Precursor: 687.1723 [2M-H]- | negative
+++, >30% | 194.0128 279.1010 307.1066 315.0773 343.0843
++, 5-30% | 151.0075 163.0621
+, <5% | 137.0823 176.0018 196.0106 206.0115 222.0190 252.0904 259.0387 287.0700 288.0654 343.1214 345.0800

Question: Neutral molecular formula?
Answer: C14H13ClN8O
Question: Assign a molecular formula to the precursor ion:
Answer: C28H25Cl2N16O2-
Question: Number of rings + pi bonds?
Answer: 12
Question: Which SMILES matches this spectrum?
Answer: O=C(NCc1nc(C2CC2)n[nH]1)c1ccc(-n2cnnn2)cc1Cl
Question: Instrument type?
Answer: Bruker timsTOF Pro 2
Question: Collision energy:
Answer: 40 eV
Question: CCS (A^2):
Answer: 243.5
